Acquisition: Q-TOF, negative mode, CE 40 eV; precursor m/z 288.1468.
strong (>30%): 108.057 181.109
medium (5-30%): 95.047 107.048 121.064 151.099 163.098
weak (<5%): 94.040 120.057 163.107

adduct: [M-H]-
formula: C14H19N5O2
smiles: Cc1c[nH]cc1C(=O)N(C)CC1OCCC1c1ncn[nH]1
